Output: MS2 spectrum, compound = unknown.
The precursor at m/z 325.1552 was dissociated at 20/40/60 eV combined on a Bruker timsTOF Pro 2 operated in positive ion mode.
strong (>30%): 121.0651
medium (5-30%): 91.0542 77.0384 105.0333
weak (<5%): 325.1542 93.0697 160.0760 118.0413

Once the [M+H]+ adduct is accounted for, M = 325.1552 - 1.0073 = 324.1479 Da.
Candidates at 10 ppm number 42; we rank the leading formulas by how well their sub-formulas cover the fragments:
C12H20N8OS -0.5 ppm, 100%
C19H20N2O3 +1.6 ppm, 100%
C16H21FN2O4 -1.9 ppm, 100%
C14H21ClN6O +4.3 ppm, 100%
C17H17FN6 -6.0 ppm, 100%
The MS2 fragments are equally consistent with C19H20N2O3 and with C17H17FN6; C19H20N2O3 is the formula (+1.6 ppm, RDBE 11).
The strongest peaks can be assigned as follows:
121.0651 C8H9O+, loss of C11H12N2O2
105.0333 C7H5O+, loss of C12H16N2O2
93.0697 C7H9+, loss of C12H12N2O3
91.0542 C7H7+, loss of C12H14N2O3; benzyl/tropylium
77.0384 C6H5+, loss of C13H16N2O3; phenyl
Fragmentation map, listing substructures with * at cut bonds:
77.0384 *c1ccccc1
Pretty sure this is 2-[(3,5-dimethylphenoxy)methyl]-5-[methoxy(phenyl)methyl]-1,3,4-oxadiazole, C19H20N2O3, SMILES COC(c1ccccc1)c1nnc(COc2cc(C)cc(C)c2)o1.
